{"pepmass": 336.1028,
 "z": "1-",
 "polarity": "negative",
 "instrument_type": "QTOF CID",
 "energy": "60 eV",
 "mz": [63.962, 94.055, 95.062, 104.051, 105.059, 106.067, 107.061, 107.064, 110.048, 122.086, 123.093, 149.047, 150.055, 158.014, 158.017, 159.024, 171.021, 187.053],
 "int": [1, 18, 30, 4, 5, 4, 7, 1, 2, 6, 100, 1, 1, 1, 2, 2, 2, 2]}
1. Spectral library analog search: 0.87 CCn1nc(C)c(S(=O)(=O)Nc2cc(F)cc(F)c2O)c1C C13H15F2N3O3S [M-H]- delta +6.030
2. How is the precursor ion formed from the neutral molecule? [M-H]-
3. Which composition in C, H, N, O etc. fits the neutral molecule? C15H19N3O4S
4. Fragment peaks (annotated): 123.093 C7H11N2-; 95.062 C5H7N2-; 94.055 C5H6N2-
5. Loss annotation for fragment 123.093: C8H7NO4S
6. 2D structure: CCn1nc(C)c(S(=O)(=O)Nc2ccc(C(=O)O)cc2C)c1C
